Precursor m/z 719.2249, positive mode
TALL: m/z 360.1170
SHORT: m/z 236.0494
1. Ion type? [2M+H]+
2. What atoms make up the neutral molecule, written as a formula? C18H15F2N3O3
3. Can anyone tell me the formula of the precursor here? C36H31F4N6O6+
4. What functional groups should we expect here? amide, benzene ring, pyridine, aryl fluoride
5. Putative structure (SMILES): Cn1cc(NC(=O)CCc2ncc(-c3c(F)cccc3F)o2)ccc1=O
6. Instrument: Bruker timsTOF Pro 2
7. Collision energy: 20 eV
8. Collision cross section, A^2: 289.2
